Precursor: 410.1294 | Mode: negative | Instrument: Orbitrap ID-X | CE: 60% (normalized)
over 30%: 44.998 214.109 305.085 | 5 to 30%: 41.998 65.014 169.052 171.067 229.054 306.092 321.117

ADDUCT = [M+HCOO]-
NEUTRAL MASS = 365.1310
FORMULA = C19H19N5OS
DIAGNOSTIC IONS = 41.998 = cyanate
RDBE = 13
GROUPS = amide, nitrile, thioether, benzene ring, pyridine
SMILES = CCc1c(C#N)c(SC(C(N)=O)c2ccccc2)nc(N(C)C)c1C#N
